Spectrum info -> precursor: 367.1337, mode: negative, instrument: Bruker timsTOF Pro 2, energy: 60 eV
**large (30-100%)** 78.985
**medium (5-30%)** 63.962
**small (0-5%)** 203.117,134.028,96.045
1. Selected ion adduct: [M+HCOO]-
2. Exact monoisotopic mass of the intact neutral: 322.1351
3. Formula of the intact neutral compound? C16H22N2O3S
4. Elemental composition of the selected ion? C17H23N2O5S-
5. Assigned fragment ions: 134.028 C4H8NO2S-; 96.045 C5H6NO-; 78.985 CH3O2S-; 63.962 O2S-
6. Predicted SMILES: O=C(NC1CCS(=O)(=O)C1)NC1CCCCc2ccccc21
